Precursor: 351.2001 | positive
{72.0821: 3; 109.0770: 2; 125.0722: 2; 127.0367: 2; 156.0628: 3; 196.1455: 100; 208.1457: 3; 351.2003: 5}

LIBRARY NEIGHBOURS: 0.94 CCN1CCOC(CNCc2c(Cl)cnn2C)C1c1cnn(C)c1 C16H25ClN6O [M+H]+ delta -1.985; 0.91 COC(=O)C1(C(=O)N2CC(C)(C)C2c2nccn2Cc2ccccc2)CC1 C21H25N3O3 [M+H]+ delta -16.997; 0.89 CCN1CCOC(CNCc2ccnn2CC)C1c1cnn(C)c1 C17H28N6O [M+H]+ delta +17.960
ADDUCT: [M+H]+
CANDIDATE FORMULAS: C18H24F2N4O (+2.9 ppm), C18H27FN4S (-3.5 ppm), C15H31ClN4OS (+6.0 ppm), C17H34O3S2 (-6.0 ppm), C17H28F2O5 (+6.7 ppm); 34 CHNOPSFCl formulas within 10 ppm
FORMULA: C18H24F2N4O
FRAGMENTS: 196.1455 C10H18N3O+, 156.0628 C8H8F2N+
SMILES: CCN1CCOC(CNCc2ccc(F)c(F)c2)C1c1cnn(C)c1
INSTRUMENT: Bruker timsTOF Pro 2
COLLISION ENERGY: 20 eV
CCS: 178.8
